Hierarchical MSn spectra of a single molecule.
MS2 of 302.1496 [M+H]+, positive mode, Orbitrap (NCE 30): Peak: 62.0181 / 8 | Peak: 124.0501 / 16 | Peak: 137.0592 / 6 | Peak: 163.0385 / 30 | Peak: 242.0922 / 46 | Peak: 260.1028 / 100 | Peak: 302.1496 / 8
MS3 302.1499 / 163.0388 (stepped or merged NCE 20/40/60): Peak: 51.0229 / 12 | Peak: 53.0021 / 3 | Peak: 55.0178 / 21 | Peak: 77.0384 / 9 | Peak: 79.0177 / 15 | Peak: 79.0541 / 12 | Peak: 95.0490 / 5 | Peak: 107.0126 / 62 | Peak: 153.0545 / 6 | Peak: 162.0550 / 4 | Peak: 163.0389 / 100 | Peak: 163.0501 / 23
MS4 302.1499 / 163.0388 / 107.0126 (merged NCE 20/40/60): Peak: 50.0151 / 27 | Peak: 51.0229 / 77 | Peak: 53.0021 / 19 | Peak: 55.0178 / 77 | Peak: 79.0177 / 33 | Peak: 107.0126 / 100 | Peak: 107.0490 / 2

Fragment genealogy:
C16H20N3O3+, minus C7H13N3 gives C9H7O3+, minus C3H4O gives C6H3O2+
1. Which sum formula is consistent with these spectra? C16H19N3O3
2. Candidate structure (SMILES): Cc1cc(NC(=O)c2ccc3c(c2)OCCO3)n(C(C)C)n1
